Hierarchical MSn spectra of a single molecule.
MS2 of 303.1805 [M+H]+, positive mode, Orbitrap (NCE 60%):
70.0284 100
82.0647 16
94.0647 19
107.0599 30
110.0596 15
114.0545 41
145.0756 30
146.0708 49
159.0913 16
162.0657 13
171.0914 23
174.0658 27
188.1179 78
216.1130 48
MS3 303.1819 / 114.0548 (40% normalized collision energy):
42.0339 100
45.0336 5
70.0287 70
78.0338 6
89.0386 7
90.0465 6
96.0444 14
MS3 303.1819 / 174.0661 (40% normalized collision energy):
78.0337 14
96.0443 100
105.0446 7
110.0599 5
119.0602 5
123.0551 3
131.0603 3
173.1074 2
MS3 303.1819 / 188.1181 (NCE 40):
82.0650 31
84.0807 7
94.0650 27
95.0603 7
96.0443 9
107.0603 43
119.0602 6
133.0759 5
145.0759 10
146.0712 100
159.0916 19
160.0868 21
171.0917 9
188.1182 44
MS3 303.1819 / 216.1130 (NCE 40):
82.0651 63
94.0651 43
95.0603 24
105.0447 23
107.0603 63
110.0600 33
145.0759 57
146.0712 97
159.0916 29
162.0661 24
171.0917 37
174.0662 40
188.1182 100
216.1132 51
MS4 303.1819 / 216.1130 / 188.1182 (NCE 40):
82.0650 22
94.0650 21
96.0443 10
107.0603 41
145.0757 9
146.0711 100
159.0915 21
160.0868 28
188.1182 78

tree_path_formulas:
C16H23N4O2+, minus C11H15N3 gives C5H8NO2+
C16H23N4O2+, minus C5H9NO2 gives C11H14N3+
C16H23N4O2+, minus C4H9NO gives C12H14N3O+, minus CO gives C11H14N3+
Question: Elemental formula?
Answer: C16H22N4O2
Question: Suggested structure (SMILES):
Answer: O=C(N1CCOCC1)N1CCC2CN(c3ccccn3)CC21
